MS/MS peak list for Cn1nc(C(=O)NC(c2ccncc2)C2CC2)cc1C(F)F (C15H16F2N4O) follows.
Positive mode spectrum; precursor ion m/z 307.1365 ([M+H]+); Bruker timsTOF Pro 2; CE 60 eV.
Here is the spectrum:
30-100%: 80.0499 [C5H6N+]	117.0578	130.0658	132.0814	159.0369 [C6H5F2N2O+]. 5-30%: 79.0421	81.0452 [C4H5N2+]	93.0579	104.0499 [C7H6N+]	105.0483	106.0655 [C7H8N+]	107.0621	120.0810 [C8H10N+]	132.0688	133.0797	147.0563 [C8H7N2O+].
